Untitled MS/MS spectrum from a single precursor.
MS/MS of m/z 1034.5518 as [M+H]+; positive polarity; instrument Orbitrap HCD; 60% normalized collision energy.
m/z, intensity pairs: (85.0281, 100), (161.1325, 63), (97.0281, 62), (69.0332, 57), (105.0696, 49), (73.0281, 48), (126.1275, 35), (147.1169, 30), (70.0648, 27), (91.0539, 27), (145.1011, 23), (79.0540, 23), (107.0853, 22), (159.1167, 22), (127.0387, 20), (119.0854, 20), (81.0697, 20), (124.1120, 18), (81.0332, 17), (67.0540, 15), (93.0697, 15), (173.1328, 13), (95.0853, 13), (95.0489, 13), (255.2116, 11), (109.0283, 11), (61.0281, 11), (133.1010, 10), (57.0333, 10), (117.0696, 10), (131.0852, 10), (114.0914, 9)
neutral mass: 1033.5458
precursor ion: C50H84NO21+
fragments: 97.0281 C5H5O2+, 85.0281 C4H5O2+, 69.0332 C4H5O+
formula: C50H83NO21
rdbe: 10
class: Lipids and lipid-like molecules > Steroids and steroid derivatives > Steroidal glycosides
groups: alcohol, secondary amine, glycoside, piperidine, steroid-type tetracycle
smiles: CC1CCC2(NC1)OC1CC3C4CCC5CC(OC6OC(CO)C(OC7OC(CO)C(O)C(OC8OCC(O)C(O)C8O)C7OC7OC(CO)C(O)C(O)C7O)C(O)C6O)CCC5(C)C4CCC3(C)C1C2C
name: Tomatine
main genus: Solanum
